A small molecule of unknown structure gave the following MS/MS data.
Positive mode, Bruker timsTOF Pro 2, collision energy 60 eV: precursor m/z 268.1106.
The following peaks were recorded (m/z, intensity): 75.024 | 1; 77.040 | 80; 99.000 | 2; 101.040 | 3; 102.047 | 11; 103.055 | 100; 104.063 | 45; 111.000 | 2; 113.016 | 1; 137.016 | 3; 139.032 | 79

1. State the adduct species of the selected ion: [M+H]+
2. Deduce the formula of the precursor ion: C14H19ClNO2+
3. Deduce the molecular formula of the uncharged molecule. C14H18ClNO2
4. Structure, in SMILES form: Cc1c(Cl)cccc1CN1CCCC(C(=O)O)C1
